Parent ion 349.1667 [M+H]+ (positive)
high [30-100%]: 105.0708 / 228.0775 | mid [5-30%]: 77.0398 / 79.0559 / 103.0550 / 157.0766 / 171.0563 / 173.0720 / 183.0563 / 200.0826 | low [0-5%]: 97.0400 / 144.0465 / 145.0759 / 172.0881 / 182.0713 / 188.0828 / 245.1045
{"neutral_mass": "348.1586", "formula": "C20H20N4O2", "fragments": "228.0775 C12H10N3O2+, 200.0826 C11H10N3O+, 183.0563 C11H7N2O+, 171.0563 C10H7N2O+, 105.0708 C8H9+", "smiles": "CC(NC(=O)Cn1cc(C(N)=O)c(-c2ccccc2)n1)c1ccccc1", "instrument": "Bruker timsTOF Pro 2", "collision_energy": "40 eV", "ccs": "193.4"}
